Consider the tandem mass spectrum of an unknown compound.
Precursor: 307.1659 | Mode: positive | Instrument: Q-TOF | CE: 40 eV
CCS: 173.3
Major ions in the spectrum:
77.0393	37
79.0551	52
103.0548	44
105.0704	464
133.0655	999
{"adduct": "[M+H]+", "formula": "C16H22N2O4", "groups": "carboxylic acid, amide, alcohol, tertiary amine, benzene ring, pyrrolidine", "smiles": "N1(C(=O)c2ccc(C)c(C)c2)CC(O)C(N(C)CC(=O)O)C1", "name": "2-{[(4R)-1-(3,4-dimethylbenzoyl)-4-hydroxypyrrolidin-3-yl](methyl)amino}acetic acid"}
